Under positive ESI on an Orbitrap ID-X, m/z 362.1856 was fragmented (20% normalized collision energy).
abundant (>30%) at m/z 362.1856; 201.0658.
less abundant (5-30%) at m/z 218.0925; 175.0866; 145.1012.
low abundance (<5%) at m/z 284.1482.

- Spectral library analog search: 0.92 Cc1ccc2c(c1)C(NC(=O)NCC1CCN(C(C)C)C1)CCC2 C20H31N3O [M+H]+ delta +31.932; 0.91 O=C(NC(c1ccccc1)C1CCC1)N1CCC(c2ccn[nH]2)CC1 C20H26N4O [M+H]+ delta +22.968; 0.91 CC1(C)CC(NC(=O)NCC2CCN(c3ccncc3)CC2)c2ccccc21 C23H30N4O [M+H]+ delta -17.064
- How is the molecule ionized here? [M+H]+
- Molecular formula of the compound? C22H23N3O2
- Assign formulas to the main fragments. 218.0925 C11H12N3O2+; 201.0658 C11H9N2O2+; 175.0866 C10H11N2O+
- Sum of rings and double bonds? 13
- Structure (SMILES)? Cn1c(=O)ccc2ccc(NC(=O)NC3(C)CCCc4ccccc43)cc21
